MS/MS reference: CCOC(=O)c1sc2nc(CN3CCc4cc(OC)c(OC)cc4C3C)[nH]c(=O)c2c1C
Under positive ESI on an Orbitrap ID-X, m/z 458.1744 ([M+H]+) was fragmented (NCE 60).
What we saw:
S (>30%):
160.0882 [C11H12O+],176.0833 [C11H12O2+],191.1067 [C12H15O2+],220.1337 [C13H18NO2+],224.0378,251.0488
M (5-30%):
165.0908 [C10H13O2+],192.1020 [C11H14NO2+]
